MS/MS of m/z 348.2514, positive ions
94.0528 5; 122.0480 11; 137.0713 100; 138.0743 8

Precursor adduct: [M+H]+
Formulas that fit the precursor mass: C17H29N7O (+2.2 ppm), C16H33N3O5 (+6.1 ppm), C19H38ClNS (+8.0 ppm); 15 CHNOPSFCl formulas within 10 ppm
Which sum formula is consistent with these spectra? C17H29N7O
Can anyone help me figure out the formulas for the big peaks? 137.0713 C7H9N2O+, 122.0480 C4H4N5+
Moieties: amide, pyrazole
Propose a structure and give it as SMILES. CCCCn1nnnc1CNC(=O)c1cc(C(C)C)n(C(C)(C)C)n1
Instrument: Bruker timsTOF Pro 2
CE: 60 eV
CCS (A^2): 194.6
